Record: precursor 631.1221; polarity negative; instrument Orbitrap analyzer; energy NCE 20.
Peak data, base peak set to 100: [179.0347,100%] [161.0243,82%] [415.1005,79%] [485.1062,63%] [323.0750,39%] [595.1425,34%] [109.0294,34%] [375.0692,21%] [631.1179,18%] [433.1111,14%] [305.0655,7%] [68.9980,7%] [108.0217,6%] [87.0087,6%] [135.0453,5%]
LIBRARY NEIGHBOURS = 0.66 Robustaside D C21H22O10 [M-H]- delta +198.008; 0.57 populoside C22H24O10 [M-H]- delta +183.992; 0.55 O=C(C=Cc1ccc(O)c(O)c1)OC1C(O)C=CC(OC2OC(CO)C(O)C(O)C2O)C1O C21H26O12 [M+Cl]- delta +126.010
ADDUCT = [M+Cl]-
NEUTRAL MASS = 596.1530
FORMULA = C30H28O13
CLASS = Lipids and lipid-like molecules > Saccharolipids
GROUPS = ester, ketone, phenol, alcohol, benzene ring
SMILES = O=C1C=CC(O)(C=CC(=O)OCC2OC(Oc3ccc(O)cc3)C(O)C(OC(=O)C=CC3(O)C=CC(=O)C=C3)C2O)C=C1
